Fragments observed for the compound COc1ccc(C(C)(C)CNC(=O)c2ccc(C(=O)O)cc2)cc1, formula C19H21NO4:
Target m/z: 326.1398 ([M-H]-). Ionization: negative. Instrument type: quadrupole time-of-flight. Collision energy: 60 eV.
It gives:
- Intense (over 30%): 76.0311 / 131.0851 / 147.0805
- Moderate (5 to 30%): 93.0348 / 119.0379 / 132.0449 / 133.0641 / 149.0965
Ion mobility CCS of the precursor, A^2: 191.9
